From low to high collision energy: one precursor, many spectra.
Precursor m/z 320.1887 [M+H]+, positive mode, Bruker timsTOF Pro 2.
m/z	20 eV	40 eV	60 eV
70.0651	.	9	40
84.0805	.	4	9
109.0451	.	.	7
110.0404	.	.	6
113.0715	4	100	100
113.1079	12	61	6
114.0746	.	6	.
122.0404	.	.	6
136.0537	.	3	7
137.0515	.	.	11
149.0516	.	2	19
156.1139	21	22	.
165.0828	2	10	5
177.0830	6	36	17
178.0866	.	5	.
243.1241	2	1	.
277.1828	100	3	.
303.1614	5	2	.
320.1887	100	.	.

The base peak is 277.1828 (C15H22FN4+) when the collision energy is low and 113.0715 (C5H9N2O+) when it is high.
Write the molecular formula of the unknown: C16H22FN5O. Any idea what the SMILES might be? CCn1c(CN2CCCN(C(N)=O)CC2)nc2cc(F)ccc21.
